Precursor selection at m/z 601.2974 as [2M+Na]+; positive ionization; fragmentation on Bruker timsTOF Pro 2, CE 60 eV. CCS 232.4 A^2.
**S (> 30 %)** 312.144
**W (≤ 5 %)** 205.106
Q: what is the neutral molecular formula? C14H19N5O2
Output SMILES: Cc1c[nH]cc1C(=O)N(C)CC1OCCC1c1ncn[nH]1
